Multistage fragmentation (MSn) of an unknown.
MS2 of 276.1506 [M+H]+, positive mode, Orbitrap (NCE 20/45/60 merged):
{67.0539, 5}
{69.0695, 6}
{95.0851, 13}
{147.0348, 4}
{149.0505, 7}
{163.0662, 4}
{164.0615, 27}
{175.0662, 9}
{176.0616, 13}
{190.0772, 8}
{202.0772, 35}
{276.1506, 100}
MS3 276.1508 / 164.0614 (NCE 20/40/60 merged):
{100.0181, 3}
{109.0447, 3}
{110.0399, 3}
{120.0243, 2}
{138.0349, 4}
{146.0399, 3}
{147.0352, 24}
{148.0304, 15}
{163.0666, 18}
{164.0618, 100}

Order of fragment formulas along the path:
C15H19FN3O+, minus C7H12O gives C8H7FN3+
Formula: C15H18FN3O
Smiles: CC1(C)CCC(CNc2ncnc3ccc(F)cc23)O1
